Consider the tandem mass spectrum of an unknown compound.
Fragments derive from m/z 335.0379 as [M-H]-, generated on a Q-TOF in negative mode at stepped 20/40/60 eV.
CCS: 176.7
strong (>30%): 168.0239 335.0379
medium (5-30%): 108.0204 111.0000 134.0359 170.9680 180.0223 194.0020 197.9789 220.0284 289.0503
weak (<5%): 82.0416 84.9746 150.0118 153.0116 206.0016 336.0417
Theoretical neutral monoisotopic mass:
336.0448
What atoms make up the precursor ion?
C14H12ClN4O2S-
Annotated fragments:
289.0503 C13H10ClN4O2-; 197.9789 C8H5ClNOS-; 168.0239 C6H6N3OS-; 134.0359 C6H4N3O-; 108.0204 C4H2N3O-
Which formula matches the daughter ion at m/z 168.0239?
C6H6N3OS-
Fragment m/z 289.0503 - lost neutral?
CH2S
Which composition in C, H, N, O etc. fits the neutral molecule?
C14H13ClN4O2S
Ring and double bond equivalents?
10
Substructures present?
amide, thioether, benzene ring, pyrazole, aryl chloride
Canonical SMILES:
O=C(Nc1cn[nH]c1)C1CSCN1C(=O)c1ccc(Cl)cc1
